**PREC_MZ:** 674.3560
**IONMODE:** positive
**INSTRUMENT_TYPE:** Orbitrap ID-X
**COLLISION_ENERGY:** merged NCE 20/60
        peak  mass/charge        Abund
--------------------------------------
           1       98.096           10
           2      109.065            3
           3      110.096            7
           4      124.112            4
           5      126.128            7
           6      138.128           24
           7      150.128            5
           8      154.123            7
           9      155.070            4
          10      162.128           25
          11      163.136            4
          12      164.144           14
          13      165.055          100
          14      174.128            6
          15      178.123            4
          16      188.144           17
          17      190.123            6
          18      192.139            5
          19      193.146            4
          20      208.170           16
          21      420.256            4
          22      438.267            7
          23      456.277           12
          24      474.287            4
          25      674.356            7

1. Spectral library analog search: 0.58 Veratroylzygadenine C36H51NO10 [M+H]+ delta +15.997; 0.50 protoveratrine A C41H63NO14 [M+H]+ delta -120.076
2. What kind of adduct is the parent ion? [M+H]+
3. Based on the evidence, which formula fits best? C36H51NO11
4. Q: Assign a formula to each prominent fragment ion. 165.055 C9H9O3+; 162.128 C11H16N+; 138.128 C9H16N+
5. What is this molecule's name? veratridine
6. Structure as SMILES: COc1ccc(C(=O)OC2CCC3(C)C4CCC5C6(O)CC(O)C7(O)C(CN8CC(C)CCC8C7(C)O)C6(O)CC53OC24O)cc1OC
7. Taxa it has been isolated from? Zieria smithii, Zanthoxylum ovalifolium, Xanthorrhoea preissii, Santalum lanceolatum, among others
